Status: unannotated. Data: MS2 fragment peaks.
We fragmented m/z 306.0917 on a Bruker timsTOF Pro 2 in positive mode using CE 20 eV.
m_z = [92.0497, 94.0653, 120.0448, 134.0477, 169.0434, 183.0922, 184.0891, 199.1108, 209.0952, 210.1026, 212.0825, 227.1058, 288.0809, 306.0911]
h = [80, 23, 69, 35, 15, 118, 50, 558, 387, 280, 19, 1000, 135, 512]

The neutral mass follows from [M+H]+ as 306.0917 - 1.0073 = 305.0844 Da.
Searched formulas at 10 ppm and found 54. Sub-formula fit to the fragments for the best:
C7H21ClN5O2PS +0.7 ppm, 89%
C14H15N3O3S +3.3 ppm, 100%
C10H21ClFNO4S -6.4 ppm, 65%
C8H16N7O2PS +6.7 ppm, 62%
Best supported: C14H15N3O3S, mass error +3.3 ppm, RDBE 9.
Assign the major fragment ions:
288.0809 C14H14N3O2S+, loss of water (H2O)
227.1058 C13H13N3O+, loss of CH3O2S
210.1026 C13H12N3+, loss of CH4O3S
209.0952 C13H11N3+, loss of CH5O3S
183.0922 C12H11N2+, loss of C2H5NO3S
134.0477 C7H6N2O+, loss of C7H10NO2S
120.0448 C7H6NO+, loss of C7H10N2O2S
92.0497 C6H6N+, loss of C8H10N2O3S
Here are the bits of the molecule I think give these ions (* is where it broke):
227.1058 *Nc1ccccc1NC(=O)c1cccc(C)n1
134.0477 *NC(=O)c1cccc(C)n1
120.0448 *C(=O)c1cccc(C)n1
92.0497 *c1cccc(C)n1
This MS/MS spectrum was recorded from c1ccc(NS(C)(=O)=O)c(NC(=O)c2cccc(C)n2)c1, which has the formula C14H15N3O3S.
